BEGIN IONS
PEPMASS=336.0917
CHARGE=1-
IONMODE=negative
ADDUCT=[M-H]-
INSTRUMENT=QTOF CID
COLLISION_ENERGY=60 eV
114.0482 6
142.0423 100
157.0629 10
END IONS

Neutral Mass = 337.0984
Candidate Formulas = C7H19ClF2N7O2P (-1.4 ppm), C16H19NO5S (+1.7 ppm), C10H17F5N3O2P (+3.3 ppm), C9H19F4N5S2 (-8.4 ppm), C11H17F2N5O3S (-9.0 ppm); 76 CHNOPSFCl formulas within 10 ppm
Formula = C16H19NO5S
Fragments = 142.0423 C10H6O-; 114.0482 C9H6-
Groups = carboxylic acid, methoxy, sulfonamide, benzene ring
Smiles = COc1ccc(S(=O)(=O)NC(C(=O)O)C(C)C)c2ccccc12
Name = (2R)-2-(4-methoxynaphthalene-1-sulfonamido)-3-methylbutanoic acid
